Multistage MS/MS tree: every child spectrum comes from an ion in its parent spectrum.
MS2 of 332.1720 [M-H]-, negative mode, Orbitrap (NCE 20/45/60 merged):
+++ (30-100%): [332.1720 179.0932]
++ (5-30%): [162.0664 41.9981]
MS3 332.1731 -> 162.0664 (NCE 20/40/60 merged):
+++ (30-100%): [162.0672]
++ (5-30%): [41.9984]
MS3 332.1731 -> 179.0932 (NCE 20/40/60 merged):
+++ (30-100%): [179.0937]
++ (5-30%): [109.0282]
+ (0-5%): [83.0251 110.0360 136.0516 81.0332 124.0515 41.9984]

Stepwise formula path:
C16H22N5O3- -(C8H14N2O2)-> C8H8N3O-
C16H22N5O3- -(C8H11NO2)-> C8H11N4O-
1. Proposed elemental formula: C16H23N5O3
2. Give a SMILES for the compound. O=C(CN1CCCCCC1=O)NC1CCN(c2ncc[nH]c2=O)C1
